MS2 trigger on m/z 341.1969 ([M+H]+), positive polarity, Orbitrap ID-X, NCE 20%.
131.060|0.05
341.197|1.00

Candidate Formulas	C19H24N4O2 (-0.9 ppm), C16H33FO2S2 (-2.9 ppm), C12H24N10S (-2.9 ppm); 18 CHNOPSFCl formulas within 5 ppm
Formula	C19H24N4O2
Fragments	131.060 C8H7N2+
Smiles	CN1CC2(CC3CCC(C2)N3Cc2cn3ccccc3n2)OCC1=O
